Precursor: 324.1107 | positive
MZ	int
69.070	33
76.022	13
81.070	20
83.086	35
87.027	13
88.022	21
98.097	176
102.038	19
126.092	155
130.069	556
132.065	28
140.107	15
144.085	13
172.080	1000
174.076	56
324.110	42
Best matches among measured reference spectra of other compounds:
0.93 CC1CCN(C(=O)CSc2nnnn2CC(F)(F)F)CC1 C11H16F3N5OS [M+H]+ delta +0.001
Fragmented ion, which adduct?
[M+H]+
Formula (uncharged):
C11H16F3N5OS
Fragment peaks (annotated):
130.069 C6H12NS+, 126.092 C7H12NO+, 98.097 C6H12N+, 83.086 C6H11+, 69.070 C5H9+
SMILES:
C1CCN(C(=O)CSc2nnnn2CC(F)(F)F)C(C)C1
MS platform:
Bruker timsTOF Pro 2
Energy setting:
stepped 20/40/60 eV
CCS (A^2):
167.3
